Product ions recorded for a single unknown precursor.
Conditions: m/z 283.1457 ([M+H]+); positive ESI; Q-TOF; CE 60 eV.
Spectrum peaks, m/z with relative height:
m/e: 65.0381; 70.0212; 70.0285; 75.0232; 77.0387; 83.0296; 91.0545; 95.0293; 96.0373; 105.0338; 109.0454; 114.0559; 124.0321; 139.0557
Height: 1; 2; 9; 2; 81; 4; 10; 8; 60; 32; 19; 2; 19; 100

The [M+H]+ assignment implies a neutral mass of 283.1457 - 1.0073 = 282.1384 Da.
Candidates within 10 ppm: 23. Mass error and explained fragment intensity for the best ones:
C14H19FN2O3 +1.6 ppm, 100%
C10H18N8S +3.2 ppm, 67%
C17H18N2O2 +5.7 ppm, 73%
C7H16F2N8O2 +7.1 ppm, 62%
C12H16F2N6 -7.2 ppm, 71%
Discriminating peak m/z 96.0373: C14H19FN2O3 explains as C6H5F+; C17H18N2O2 has no candidate.
Most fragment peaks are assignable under C14H19FN2O3, so it is kept (+1.6 ppm, RDBE 6).
Key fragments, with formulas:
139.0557 C8H8FO+, loss of C6H12N2O2
124.0321 C7H5FO+, loss of C7H15N2O2
109.0454 C7H6F+, loss of C7H14N2O3; fluorobenzyl
105.0338 C7H5O+, loss of C7H15FN2O2
96.0373 C6H5F+, loss of C8H15N2O3
91.0545 C7H7+, loss of C7H13FN2O3; benzyl/tropylium
77.0387 C6H5+, loss of C8H15FN2O3; phenyl
Final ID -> COc1ccc(CN(C)C(=O)N2CCOCC2)cc1F | C14H19FN2O3
